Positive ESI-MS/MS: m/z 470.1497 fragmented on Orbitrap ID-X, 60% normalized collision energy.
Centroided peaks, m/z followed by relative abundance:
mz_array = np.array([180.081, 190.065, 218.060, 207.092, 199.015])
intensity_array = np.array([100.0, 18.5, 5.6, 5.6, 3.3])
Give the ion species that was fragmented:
[M+H]+
What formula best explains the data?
C22H20F5N3O3
Elemental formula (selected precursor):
C22H21F5N3O3+
Can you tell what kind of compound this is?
Dibenzazepines
Functional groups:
amide; lactam; benzene ring; trifluoromethyl
Any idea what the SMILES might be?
CC(C)(C(=O)NCC(F)(F)C(F)(F)F)C(=O)NC1C(=O)Nc2ccccc2-c2ccccc21
